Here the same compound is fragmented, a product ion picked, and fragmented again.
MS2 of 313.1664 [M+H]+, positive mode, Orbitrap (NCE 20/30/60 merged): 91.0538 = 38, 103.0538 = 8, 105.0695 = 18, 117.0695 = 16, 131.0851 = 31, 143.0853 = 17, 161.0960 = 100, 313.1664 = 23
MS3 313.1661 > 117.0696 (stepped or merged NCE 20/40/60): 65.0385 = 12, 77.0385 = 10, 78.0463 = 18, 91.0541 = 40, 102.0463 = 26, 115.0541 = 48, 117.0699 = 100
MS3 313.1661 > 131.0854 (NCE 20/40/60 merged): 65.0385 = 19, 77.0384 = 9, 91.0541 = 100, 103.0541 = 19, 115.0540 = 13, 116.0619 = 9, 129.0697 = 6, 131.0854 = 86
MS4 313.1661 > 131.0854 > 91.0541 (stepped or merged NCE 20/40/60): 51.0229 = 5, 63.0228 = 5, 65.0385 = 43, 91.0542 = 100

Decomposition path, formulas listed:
C17H21N4O2+ -(C8H12N4O2)-> C9H9+
C17H21N4O2+ -(C7H10N4O2)-> C10H11+ -(C3H4)-> C7H7+
FORMULA: C17H20N4O2
SMILES: O=C(N1CC(n2nccn2)C1)C1(c2ccccc2)CCOCC1
